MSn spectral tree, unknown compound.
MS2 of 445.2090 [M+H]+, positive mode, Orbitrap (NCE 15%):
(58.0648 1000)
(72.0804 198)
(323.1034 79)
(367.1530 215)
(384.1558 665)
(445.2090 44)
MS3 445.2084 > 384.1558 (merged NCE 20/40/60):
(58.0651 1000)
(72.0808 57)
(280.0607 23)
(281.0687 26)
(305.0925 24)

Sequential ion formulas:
C22H29N4O6+ -(C2H7NO)-> C20H22N3O5+
Q: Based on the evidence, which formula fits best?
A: C22H28N4O6
Q: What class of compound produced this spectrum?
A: Anthracenes / Anthraquinones
Q: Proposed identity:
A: Banoxantrone
Q: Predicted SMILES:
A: c12c(NCC[N+](C)(C)[O-])ccc(NCC[N+](C)(C)[O-])c1C(=O)c1c(O)ccc(O)c1C2=O
